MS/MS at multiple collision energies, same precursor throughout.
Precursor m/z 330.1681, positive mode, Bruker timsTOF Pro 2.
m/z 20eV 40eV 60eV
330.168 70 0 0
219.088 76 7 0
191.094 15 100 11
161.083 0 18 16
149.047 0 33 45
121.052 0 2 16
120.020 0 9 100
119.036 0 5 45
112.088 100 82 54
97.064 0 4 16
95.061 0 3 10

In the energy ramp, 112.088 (C5H10N3+) starts as the base peak and 120.020 (C5H2N3O+) ends as it.
{"adduct": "[M+H]+", "fragments": "219.088 C10H11N4O2+; 191.094 C9H11N4O+; 161.083 C8H9N4+; 149.047 C6H5N4O+; 121.052 C5H5N4+; 120.020 C5H2N3O+; 119.036 C5H3N4+; 112.088 C5H10N3+", "formula": "C15H19N7O2", "smiles": "Cc1cc(NC(=O)Cn2cnc3c(cnn3C(C)C)c2=O)n(C)n1", "name": "N-(1,3-dimethyl-1H-pyrazol-5-yl)-2-[4-oxo-1-(propan-2-yl)-1H,4H,5H-pyrazolo[3,4-d]pyrimidin-5-yl]acetamide"}
